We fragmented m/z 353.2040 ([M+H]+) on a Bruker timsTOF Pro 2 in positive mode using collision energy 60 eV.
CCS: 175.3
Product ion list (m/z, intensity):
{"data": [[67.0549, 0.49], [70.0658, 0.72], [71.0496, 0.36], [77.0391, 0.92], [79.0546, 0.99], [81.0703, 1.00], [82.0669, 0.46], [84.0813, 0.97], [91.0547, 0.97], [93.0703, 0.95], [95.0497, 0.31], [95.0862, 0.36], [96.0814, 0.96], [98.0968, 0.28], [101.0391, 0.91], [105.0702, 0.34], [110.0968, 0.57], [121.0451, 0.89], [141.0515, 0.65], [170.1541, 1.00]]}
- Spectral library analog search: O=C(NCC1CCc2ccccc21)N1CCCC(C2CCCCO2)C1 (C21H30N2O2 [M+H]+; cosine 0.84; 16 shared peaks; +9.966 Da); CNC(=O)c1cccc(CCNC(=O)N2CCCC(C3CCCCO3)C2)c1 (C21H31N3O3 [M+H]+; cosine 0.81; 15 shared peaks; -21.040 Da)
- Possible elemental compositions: C20H30FO2P (-0.1 ppm), C12H26F2N8S (-0.6 ppm), C19H26F2N2O2 (+1.4 ppm), C11H25FN8O4 (-4.4 ppm); 36 CHNOPSFCl formulas within 10 ppm
- Formula: C19H26F2N2O2
- Write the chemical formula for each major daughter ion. 170.1541 C10H20NO+; 91.0547 C7H7+; 84.0813 C5H10N+; 81.0703 C6H9+; 79.0546 C6H7+
- What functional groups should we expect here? urea, benzene ring, piperidine, aryl fluoride
- Top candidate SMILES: O=C(NCCc1cc(F)ccc1F)N1CCCC(C2CCCCO2)C1
